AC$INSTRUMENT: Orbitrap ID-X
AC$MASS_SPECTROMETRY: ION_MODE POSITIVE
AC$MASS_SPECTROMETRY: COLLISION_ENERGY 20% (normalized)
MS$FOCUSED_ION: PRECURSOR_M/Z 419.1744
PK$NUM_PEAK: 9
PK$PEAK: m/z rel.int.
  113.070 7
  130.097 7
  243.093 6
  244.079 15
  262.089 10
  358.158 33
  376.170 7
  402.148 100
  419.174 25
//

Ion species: [M+H]+
Possible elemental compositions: C23H22F4N2O (+0.7 ppm), C20H26N4O4S (-0.8 ppm), C22H28Cl2N4 (-4.7 ppm); 82 CHNOPSFCl formulas within 5 ppm
Determine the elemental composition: C20H26N4O4S
Write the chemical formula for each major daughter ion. 402.148 C20H24N3O4S+, 358.158 C19H24N3O2S+, 244.079 C14H14NOS+
Give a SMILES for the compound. CC(C)c1ccc(-c2nc(CC(=O)NC(CCCNC(N)=O)C(=O)O)cs2)cc1
